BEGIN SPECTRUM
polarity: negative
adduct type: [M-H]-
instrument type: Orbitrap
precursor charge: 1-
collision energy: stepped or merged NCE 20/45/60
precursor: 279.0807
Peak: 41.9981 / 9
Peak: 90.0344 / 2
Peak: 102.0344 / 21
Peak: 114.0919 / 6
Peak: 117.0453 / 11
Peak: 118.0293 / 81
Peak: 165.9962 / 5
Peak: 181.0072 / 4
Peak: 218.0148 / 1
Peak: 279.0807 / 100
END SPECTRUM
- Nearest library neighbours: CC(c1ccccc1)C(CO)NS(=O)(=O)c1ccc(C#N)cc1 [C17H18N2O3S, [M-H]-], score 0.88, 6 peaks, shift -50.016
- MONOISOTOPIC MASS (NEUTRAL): 280.0882
- Formulas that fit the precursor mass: C11H18F2N2S2 (+0.1 ppm), C13H16N2O3S (-0.7 ppm), C7H15F3N2O6 (-0.9 ppm), C16H12F4 (+1.7 ppm), C13H13F5O (-2.4 ppm); 17 CHNOPSFCl formulas within 5 ppm
- Elemental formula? C13H16N2O3S
- Precursor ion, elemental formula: C13H15N2O3S-
- Give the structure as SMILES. CC(C)CCC(=O)NS(=O)(=O)c1cccc(C#N)c1
